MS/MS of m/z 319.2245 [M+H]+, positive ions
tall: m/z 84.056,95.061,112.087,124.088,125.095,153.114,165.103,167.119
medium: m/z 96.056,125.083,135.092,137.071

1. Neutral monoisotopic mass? 318.2168
2. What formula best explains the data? C16H26N6O
3. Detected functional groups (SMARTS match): secondary amine; pyrazole
4. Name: [(1-ethyl-4-methyl-1H-1,2,3-triazol-5-yl)methyl]({[(2R,3S)-2-(1-methyl-1H-pyrazol-4-yl)oxan-3-yl]methyl})amine
5. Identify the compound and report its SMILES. n1(C)cc(C2OCCCC2CNCc2c(C)nnn2CC)cn1
6. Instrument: Bruker timsTOF Pro 2
7. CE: 40 eV
8. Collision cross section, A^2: 174.0
